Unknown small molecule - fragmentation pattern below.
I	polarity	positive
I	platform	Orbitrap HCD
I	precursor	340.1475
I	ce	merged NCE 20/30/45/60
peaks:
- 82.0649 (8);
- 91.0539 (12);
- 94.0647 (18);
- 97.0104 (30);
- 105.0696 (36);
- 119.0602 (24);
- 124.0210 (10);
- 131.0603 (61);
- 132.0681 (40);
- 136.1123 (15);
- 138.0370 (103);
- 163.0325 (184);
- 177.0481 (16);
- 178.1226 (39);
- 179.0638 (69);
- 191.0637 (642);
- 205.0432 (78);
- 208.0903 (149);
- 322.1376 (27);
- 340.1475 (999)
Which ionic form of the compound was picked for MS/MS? [M+H]+
Mass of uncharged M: 339.1405
Key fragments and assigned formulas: 208.0903 C10H14N3S+, 191.0637 C10H11N2S+, 163.0325 C8H7N2S+
What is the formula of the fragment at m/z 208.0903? C10H14N3S+
Seeing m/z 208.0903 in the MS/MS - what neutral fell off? C9H8O
Anyone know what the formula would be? C19H21N3OS
What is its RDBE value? 11
Can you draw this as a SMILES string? Cn1cc(-c2cccs2)nc1CCNC(=O)CCc1ccccc1
